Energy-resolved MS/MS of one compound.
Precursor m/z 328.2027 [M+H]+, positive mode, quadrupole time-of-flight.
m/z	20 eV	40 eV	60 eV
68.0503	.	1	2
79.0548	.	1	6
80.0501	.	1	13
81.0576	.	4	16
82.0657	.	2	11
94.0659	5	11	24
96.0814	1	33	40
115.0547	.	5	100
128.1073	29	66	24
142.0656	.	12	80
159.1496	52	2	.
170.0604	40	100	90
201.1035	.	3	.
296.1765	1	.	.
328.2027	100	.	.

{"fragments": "170.0604 C11H8NO+, 159.1496 C8H19N2O+, 142.0656 C10H8N+, 128.1073 C7H14NO+, 96.0814 C6H10N+, 94.0659 C6H8N+, 82.0657 C5H8N+, 81.0576 C5H7N+", "formula": "C19H25N3O2", "smiles": "COC1CC(CN(C)C(=O)Cc2cnc3ccccc3c2)N(C)C1"}
